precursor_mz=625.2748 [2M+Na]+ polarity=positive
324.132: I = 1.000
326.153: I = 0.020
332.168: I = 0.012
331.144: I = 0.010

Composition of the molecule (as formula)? C16H19N3O3. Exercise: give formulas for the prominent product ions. 324.132 C16H19N3NaO3+. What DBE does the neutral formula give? 9. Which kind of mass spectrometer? Bruker timsTOF Pro 2. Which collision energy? 20 eV. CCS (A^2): 244.6.
